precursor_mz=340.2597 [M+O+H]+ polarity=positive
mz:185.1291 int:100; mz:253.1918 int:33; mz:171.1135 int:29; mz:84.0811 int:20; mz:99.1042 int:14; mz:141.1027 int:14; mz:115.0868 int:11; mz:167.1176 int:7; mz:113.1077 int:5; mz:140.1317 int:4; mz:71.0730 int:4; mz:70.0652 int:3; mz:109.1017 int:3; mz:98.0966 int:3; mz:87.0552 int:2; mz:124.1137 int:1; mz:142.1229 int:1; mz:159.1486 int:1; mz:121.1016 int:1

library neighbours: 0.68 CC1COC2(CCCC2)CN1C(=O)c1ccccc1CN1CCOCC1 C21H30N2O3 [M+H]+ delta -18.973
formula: C18H33N3O2
precursor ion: C18H34N3O3+
fragments: 253.1918 C14H25N2O2+; 185.1291 C9H17N2O2+; 171.1135 C8H15N2O2+
diagnostic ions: 70.0652 = pyrrolinium (proline/pyrrolidine immonium)
smiles: CC(CCN1CCCC1)NC(=O)NC1CCOC2(CCCC2)C1
instrument: Bruker timsTOF Pro 2
collision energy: 40 eV
ccs: 191.4
